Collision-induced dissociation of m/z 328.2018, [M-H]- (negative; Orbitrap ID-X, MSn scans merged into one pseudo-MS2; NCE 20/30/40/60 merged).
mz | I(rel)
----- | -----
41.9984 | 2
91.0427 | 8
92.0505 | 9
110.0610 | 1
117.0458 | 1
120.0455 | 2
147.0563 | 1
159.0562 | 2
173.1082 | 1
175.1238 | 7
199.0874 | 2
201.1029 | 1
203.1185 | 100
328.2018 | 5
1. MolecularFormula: C19H27N3O2
2. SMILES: C1CCCCC1NC(=O)Nc1cccc(C(=O)N2CCCCC2)c1
